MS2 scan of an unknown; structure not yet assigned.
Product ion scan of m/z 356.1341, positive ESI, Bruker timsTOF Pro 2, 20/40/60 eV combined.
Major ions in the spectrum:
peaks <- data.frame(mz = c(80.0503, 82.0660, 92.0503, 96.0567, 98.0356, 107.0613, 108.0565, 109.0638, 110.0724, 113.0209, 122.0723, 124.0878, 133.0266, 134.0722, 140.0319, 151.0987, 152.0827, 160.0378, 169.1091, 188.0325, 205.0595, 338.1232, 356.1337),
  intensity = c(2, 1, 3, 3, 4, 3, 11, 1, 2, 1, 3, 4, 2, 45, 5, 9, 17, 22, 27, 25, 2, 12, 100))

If [M+H]+ is correct, the neutral compound is 356.1341 - 1.0073 = 355.1268 Da.
Accurate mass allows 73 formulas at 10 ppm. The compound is C15H16F3N5O2 (+3.4 ppm, 9 rings plus double bonds).
So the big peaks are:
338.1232 C15H15F3N5O+, loss of water (H2O)
188.0325 C8H5F3NO+, loss of C7H12N4O
160.0378 C7H5F3N+, loss of C8H12N4O2
Explained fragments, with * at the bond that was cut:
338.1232 *C(CCC(*)c1ncn[nH]1)CNC(=O)Cc1cnccc1C(F)(F)F
188.0325 *C(=O)Cc1cnccc1C(F)(F)F
160.0378 *Cc1cnccc1C(F)(F)F
Identity: N-{[(2R,5S)-5-(1H-1,2,4-triazol-5-yl)oxolan-2-yl]methyl}-2-[4-(trifluoromethyl)pyridin-3-yl]acetamide, C15H16F3N5O2, structure O=C(Cc1cnccc1C(F)(F)F)NCC1CCC(c2ncn[nH]2)O1.
